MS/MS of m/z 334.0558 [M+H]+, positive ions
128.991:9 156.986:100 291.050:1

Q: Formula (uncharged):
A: C16H10ClF2N3O
Q: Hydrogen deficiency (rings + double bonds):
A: 12
Q: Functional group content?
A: amide; benzene ring; pyrazole; aryl fluoride; aryl chloride
Q: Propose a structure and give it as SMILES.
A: O=C(Nc1cnn(-c2ccccc2F)c1)c1cc(Cl)ccc1F
Q: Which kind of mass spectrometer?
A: Bruker timsTOF Pro 2
Q: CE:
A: 40 eV
Q: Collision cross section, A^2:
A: 176.8
